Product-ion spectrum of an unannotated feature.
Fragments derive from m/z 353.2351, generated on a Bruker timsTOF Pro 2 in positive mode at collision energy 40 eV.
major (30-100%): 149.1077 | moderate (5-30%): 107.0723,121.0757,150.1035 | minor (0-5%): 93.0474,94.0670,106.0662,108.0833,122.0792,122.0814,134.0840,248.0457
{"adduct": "[M+H]+", "formula": "C21H28N4O", "groups": "amide; tertiary amine; benzene ring; pyridine; piperidine", "smiles": "CCN(C)c1ccc(CN2CCC(C(=O)Nc3ccccc3)CC2)cn1"}
